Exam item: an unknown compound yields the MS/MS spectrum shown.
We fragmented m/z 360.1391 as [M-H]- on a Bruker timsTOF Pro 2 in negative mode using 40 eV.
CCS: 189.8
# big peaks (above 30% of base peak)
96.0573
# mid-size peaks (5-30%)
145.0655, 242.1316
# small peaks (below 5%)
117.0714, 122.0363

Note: [M-H]- assumed; M = 360.1391 + 1.0073 = 361.1464 Da.
Formula: C18H23N3O3S, +1.0 ppm, RDBE 9 (one of 76 candidates at 10 ppm).
My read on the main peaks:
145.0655 C10H9O-, loss of C8H13N3O2S
117.0714 C9H9-, loss of C9H13N3O3S
96.0573 C4H6N3-, loss of C14H16O3S
Structural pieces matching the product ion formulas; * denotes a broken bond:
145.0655 *C(=O)CCc1cccc(C)c1
117.0714 *CCc1cccc(C)c1
96.0573 *Nc1cc(C)nn1*
Annotation: Cc1cccc(CCC(=O)Nc2cc(C)nn2C2CCS(=O)(=O)C2)c1, C18H23N3O3S
Other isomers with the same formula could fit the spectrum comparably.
